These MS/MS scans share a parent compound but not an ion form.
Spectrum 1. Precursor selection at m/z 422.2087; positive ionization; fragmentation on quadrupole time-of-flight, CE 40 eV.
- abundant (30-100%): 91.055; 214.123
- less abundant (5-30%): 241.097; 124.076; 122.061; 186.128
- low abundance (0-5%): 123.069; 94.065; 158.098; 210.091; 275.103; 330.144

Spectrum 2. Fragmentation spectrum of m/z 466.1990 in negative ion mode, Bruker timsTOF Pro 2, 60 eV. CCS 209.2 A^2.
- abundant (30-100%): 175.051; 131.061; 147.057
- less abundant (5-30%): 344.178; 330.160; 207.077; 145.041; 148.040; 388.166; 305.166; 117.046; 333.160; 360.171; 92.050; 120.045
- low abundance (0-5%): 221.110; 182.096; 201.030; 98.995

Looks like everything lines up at 421.2014 from 422.2087 as [M+H]+, 421.2008 from 466.1990 as [M+HCOO]- neutral.
{"formula": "C24H27N3O4", "fragments": "from the [M+H]+ precursor, 241.097 C14H13N2O2+, 214.123 C14H16NO+, 124.076 C7H10NO+, 122.061 C7H8NO+, 91.055 C7H7+", "smiles": "COC(=O)CNC(=O)c1cccc(NC(=O)C2C3CC2CN(Cc2ccccc2)C3)c1", "name": "methyl 2-[(3-{3-benzyl-3-azabicyclo[3.1.1]heptane-6-amido}phenyl)formamido]acetate"}
